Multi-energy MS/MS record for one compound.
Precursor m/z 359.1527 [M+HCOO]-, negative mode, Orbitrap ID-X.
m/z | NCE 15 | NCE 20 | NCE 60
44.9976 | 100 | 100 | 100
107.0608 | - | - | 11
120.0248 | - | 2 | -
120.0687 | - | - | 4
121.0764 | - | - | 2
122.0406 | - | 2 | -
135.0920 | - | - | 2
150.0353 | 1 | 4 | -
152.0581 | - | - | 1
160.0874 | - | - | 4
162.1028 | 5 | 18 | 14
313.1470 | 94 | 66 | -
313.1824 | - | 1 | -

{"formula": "C17H19FN4O", "smiles": "O=C(NCc1ccc(F)cc1)N1CCn2nc(C3CC3)cc2C1"}
